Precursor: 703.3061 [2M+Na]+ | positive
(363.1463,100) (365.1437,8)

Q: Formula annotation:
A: C15H24N4O3S
Q: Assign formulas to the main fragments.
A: 363.1463 C15H24N4NaO3S+
Q: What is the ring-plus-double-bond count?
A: 6
Q: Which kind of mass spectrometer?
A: Bruker timsTOF Pro 2
Q: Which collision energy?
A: 20 eV
Q: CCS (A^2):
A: 255.9
